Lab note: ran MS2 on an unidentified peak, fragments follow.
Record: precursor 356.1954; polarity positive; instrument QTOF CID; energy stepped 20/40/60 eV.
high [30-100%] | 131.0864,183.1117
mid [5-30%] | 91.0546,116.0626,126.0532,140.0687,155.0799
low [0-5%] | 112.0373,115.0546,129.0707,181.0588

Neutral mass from [M+H]+: 356.1954 - 1.0073 = 355.1881 Da.
Elemental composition C18H24F3N3O (+2.7 ppm, RDBE 7), picked from 41 formulas within 10 ppm.
What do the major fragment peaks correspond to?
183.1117 C7H14F3N2+, loss of C11H11NO
181.0588 C6H8F3N2O+, loss of C12H17N
155.0799 C5H10F3N2+, loss of C13H15NO
140.0687 C5H9F3N+, loss of C13H16N2O
126.0532 C4H7F3N+, loss of C14H18N2O
112.0373 C3H5F3N+, loss of C15H20N2O
91.0546 C7H7+, loss of C11H18F3N3O; benzyl/tropylium
Structural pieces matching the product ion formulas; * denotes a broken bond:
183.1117 *N1CCCN(CC(F)(F)F)CC1
Thus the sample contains N-[(2,3-dihydro-1H-inden-5-yl)methyl]-4-(2,2,2-trifluoroethyl)-1,4-diazepane-1-carboxamide (C18H24F3N3O), drawn as O=C(NCc1ccc2c(c1)CCC2)N1CCCN(CC(F)(F)F)CC1.
